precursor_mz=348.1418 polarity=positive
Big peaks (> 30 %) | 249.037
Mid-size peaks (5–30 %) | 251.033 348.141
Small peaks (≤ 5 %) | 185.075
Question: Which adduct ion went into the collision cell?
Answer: [M+H]+
Question: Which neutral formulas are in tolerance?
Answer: C14H25N3O3S2 (+2.3 ppm), C19H22FNO2S (-2.9 ppm), C19H19F2NO3 (+3.5 ppm), C13H24F3NO4S (-9.5 ppm); 66 CHNOPSFCl formulas within 10 ppm
Question: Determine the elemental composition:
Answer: C14H25N3O3S2
Question: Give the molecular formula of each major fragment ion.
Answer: 249.037 C8H13N2O3S2+; 185.075 C8H13N2OS+
Question: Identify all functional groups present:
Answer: amide; sulfonamide; thioether; pyrrolidine
Question: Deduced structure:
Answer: O=C(C1CSCN1S(=O)(=O)N1CCCCCC1)N1CCCC1
Question: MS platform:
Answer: Bruker timsTOF Pro 2
Question: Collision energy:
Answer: 20 eV
Question: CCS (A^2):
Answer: 174.4
